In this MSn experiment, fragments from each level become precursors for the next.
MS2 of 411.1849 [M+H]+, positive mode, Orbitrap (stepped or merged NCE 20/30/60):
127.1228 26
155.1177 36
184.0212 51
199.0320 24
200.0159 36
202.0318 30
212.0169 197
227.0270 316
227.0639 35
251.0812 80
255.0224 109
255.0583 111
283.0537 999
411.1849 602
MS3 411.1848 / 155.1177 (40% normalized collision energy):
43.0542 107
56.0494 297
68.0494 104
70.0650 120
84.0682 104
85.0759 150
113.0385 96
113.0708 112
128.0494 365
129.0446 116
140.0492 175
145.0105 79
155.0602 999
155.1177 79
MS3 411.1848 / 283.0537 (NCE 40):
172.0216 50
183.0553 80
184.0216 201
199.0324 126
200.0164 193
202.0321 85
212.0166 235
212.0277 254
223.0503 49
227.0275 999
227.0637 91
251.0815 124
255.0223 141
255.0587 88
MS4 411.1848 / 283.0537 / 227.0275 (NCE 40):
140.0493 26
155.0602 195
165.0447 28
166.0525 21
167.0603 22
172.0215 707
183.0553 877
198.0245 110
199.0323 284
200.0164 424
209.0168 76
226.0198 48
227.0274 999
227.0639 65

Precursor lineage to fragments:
C22H27N4O2S+, minus C14H12N2OS gives C8H15N2O+
C22H27N4O2S+, minus C7H16N2 gives C15H11N2O2S+, minus C3H4O gives C12H7N2OS+
{"formula": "C22H26N4O2S", "smiles": "CCCN1CCN(C(=O)c2ccc3c(c2)Sc2ncccc2C(=O)N3CC)CC1"}
